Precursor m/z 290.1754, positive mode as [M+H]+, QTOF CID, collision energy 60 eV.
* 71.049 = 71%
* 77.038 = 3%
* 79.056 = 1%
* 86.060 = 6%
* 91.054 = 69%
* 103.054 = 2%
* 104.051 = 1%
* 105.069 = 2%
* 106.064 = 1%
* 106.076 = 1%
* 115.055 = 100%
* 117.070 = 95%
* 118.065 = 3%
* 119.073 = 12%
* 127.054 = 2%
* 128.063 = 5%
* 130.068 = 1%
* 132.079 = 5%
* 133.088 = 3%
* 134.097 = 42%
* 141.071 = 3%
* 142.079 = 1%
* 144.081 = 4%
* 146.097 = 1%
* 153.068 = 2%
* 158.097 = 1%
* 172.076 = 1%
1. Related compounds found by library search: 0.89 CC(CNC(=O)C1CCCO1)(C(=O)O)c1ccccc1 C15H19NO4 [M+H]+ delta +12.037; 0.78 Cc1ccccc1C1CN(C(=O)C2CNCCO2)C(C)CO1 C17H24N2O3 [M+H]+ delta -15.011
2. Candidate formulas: C17H23NO3 (+1.1 ppm), C15H25F2NS (+1.9 ppm), C12H23F4NO2 (+5.6 ppm); 11 CHNOPSFCl formulas within 10 ppm
3. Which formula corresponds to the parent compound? C17H23NO3
4. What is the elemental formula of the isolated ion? C17H24NO3+
5. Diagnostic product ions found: 91.054 = benzyl/tropylium, 77.038 = phenyl
6. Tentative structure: CC1COC(c2ccccc2)C(C)N1C(=O)C1CCCO1
